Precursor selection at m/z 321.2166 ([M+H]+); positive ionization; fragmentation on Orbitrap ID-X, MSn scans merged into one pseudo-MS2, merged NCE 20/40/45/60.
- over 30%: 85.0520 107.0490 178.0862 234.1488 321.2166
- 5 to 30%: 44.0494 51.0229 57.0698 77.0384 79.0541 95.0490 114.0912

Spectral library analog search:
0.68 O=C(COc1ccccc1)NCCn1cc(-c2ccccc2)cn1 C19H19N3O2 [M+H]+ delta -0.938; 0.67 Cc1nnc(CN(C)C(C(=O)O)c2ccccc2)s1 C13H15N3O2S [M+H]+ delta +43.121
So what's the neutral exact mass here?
320.2100
Candidate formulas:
C12H29N6O2P (+1.1 ppm), C18H28N2O3 (-2.1 ppm), C11H25FN8O2 (+2.7 ppm); 7 CHNOPSFCl formulas within 5 ppm
Based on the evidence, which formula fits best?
C18H28N2O3
Assign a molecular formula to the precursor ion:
C18H29N2O3+
Fragmentation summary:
234.1488 C14H20NO2+, 178.0862 C10H12NO2+, 107.0490 C7H7O+, 85.0520 C4H7NO+, 79.0541 C6H7+
Diagnostic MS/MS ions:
77.0384 = phenyl, 57.0698 = butyl cation
Detected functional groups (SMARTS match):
amide, tertiary amine, benzene ring, morpholine
Structure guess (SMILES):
C1CN(CCNC(=O)COc2ccc(C(C)(C)C)cc2)CCO1
What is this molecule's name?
2-(4-tert-butylphenoxy)-N-[2-(4-morpholinyl)ethyl]acetamide
